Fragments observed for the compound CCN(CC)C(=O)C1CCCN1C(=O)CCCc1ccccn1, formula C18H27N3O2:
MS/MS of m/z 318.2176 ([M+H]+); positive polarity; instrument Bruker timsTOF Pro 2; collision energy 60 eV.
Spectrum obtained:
120.0813 100 (C8H10N+)
92.0499 17 (C6H6N+)
148.0764 10 (C9H10NO+)
